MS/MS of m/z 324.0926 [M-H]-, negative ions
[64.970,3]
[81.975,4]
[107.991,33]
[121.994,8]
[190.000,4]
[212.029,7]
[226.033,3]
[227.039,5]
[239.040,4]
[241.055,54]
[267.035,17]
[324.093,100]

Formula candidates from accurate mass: C16H15N5OS (+0.4 ppm), C13H16FN5O2S (-3.1 ppm), C11H10F3N9 (-3.8 ppm), C9H18F3NO8 (+4.4 ppm); 28 CHNOPSFCl formulas within 5 ppm. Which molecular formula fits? C16H15N5OS. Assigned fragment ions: 267.035 C13H7N4OS-; 241.055 C12H9N4S-; 239.040 C12H7N4S-; 227.039 C11H7N4S-; 212.029 C11H6N3S-. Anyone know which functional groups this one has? amide, pyridine, thiophene, pyrimidine. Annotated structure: O=C(CNc1nc(-c2ccccn2)nc2sccc12)NC1CC1. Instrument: Orbitrap ID-X. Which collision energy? NCE 20/30/60 merged.
